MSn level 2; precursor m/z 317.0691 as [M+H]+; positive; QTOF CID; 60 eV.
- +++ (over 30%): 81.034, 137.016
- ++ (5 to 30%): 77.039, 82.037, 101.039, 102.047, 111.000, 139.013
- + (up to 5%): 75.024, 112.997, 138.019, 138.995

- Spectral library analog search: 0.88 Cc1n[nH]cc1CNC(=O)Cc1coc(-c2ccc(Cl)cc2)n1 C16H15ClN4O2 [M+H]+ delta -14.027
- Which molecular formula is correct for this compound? C16H13ClN2O3
- Annotated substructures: amide; benzene ring; furan; aryl chloride
- Annotated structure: O=C(Cc1coc(-c2ccc(Cl)cc2)n1)NCc1ccoc1
